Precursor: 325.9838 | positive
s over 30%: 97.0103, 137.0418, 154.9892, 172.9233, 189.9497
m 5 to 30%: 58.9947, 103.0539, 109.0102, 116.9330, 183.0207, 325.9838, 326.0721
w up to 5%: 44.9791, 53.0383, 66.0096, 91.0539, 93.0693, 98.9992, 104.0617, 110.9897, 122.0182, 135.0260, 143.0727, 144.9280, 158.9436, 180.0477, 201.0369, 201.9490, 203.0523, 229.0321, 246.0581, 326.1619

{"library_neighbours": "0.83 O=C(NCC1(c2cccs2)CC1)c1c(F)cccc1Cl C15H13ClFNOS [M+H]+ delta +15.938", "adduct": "[M+H]+", "formula": "C13H12BrNO2S", "rdbe": "8", "smiles": "O=C(NCC1(c2ccsc2)CC1)c1ccc(Br)o1", "instrument": "Orbitrap ID-X", "collision_energy": "stepped or merged NCE 20/30/60"}
